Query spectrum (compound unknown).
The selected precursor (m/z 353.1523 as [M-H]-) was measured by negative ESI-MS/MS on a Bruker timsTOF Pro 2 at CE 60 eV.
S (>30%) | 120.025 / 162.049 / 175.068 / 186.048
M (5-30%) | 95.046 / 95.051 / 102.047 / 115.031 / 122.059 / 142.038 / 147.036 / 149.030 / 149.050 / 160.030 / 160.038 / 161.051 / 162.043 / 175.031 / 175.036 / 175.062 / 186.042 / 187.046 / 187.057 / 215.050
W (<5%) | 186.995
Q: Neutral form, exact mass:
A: 354.1604
Q: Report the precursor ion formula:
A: C18H18FN6O-
Q: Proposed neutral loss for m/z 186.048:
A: C8H13N3O
Q: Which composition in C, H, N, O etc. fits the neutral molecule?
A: C18H19FN6O
Q: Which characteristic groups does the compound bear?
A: lactam; aniline nitrogen; benzene ring; pyrazole; pyrimidine; aryl fluoride
Q: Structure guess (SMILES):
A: Cc1cc(N2CCCC(Nc3ncnc4c(F)cccc34)C2=O)n(C)n1
